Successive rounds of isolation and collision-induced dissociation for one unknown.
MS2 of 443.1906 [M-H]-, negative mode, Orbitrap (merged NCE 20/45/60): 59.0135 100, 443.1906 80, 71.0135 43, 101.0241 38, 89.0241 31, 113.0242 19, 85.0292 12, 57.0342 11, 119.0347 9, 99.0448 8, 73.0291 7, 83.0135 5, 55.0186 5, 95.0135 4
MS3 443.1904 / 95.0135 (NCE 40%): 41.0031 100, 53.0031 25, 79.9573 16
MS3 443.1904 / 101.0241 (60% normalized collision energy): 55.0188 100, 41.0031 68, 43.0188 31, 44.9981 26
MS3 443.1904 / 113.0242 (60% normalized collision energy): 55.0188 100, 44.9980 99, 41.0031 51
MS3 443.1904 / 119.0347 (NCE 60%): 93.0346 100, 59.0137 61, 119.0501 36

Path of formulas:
C21H31O10-, minus C16H28O8 gives C5H3O2-
C21H31O10-, minus C17H26O7 gives C4H5O3-
C21H31O10-, minus C16H26O7 gives C5H5O3-
C21H31O10-, minus C17H24O6 gives C4H7O4-
Formula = C21H32O10
Class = Prenol lipids / Sesquiterpenoids
Np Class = Terpenoids / Apocarotenoids
Smiles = CC(C=CC1(O)C2(C)COC1(C)CC(OC1OC(CO)C(O)C(O)C1O)C2)=CC(=O)O
Reported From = Juniperus phoenicea
